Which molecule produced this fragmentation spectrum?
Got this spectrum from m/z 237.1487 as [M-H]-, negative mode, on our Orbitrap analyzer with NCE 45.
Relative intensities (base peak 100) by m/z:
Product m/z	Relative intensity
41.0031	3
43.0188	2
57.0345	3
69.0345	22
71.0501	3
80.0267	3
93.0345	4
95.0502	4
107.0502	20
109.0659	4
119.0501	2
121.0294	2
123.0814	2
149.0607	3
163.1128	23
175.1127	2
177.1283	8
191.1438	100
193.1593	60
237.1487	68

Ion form [M-H]-; neutral M computed as 237.1487 + 1.0073 = 238.1560.
5 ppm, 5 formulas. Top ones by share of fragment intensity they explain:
C9H23ClN4O -0.3 ppm, 12%
C8H23N4O2P +0.5 ppm, 26%
C7H19FN6O2 +2.6 ppm, 28%
C12H24F2S -2.9 ppm, 0%
C14H22O3 -3.9 ppm, 100%
A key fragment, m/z 191.1438, matches C13H19O- derived from C14H22O3 and has no counterpart in C7H19FN6O2.
Formula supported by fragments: C14H22O3, -3.9 ppm, RDBE 4.
Annotated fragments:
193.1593 C13H21O-, loss of carbon dioxide (CO2)
191.1438 C13H19O-, loss of formic acid (or H2O + CO) (CH2O2)
163.1128 C11H15O-, loss of C3H6O2 (methyl acetate or propionic acid)
107.0502 C7H7O-, loss of C7H14O2
69.0345 C4H5O-, loss of C10H16O2
Class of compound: Beta hydroxy acids and derivatives
Candidate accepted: CC1(C)CCCC2(C)C=C(C(=O)O)C(O)CC12, C14H22O3.
